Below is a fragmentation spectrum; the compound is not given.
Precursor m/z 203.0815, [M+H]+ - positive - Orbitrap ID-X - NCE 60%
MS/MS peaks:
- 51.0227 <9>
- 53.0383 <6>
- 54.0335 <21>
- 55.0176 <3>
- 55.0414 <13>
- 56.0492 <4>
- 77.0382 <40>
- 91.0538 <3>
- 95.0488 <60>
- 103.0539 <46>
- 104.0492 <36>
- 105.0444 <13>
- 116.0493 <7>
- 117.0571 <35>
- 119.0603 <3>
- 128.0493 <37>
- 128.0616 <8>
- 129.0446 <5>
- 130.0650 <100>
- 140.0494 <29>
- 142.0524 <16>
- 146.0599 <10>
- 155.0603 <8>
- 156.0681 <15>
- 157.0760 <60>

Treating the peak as [M+H]+ leaves a neutral of 203.0815 - 1.0073 = 202.0742 Da.
5 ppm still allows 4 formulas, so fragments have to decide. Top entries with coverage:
C11H10N2O2 0.0 ppm, 100%
C6H11ClN6 +4.2 ppm, 18%
C6H13F3N2S -4.6 ppm, 3%
The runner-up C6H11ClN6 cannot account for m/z 157.0760, which C11H10N2O2 explains as C10H9N2+.
Looks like C11H10N2O2 is the answer: fragments fit, 0.0 ppm, RDBE 8.
Explaining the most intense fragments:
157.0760 C10H9N2+, loss of formic acid (or H2O + CO) (CH2O2)
156.0681 C10H8N2+, loss of CH3O2
155.0603 C10H7N2+, loss of CH4O2
142.0524 C9H6N2+, loss of C2H5O2
140.0494 C10H6N+, loss of CH5NO2
128.0493 C9H6N+, loss of C2H5NO2
77.0382 C6H5+, loss of C5H6N2O2; phenyl
It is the C11H10N2O2 compound drawn as O=C(O)Cc1cnn(-c2ccccc2)c1.
